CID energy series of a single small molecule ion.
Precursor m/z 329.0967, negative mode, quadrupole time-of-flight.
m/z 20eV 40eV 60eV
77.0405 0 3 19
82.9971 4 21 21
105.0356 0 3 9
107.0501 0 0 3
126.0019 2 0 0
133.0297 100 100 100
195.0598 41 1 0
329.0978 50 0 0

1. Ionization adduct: [M-H]-
2. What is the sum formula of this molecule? C17H18N2O3S
3. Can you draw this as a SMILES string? O=C(Cc1ccccc1O)N1CCN(C(=O)c2ccsc2)CC1
